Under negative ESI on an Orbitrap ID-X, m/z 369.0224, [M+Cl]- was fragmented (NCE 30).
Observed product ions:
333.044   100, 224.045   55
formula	C17H10N4O2S
groups	amide; nitrile; benzene ring; furan; thiophene; imidazole
smiles	N#Cc1ccsc1C(=O)Nc1ccc2nc(-c3ccco3)[nH]c2c1
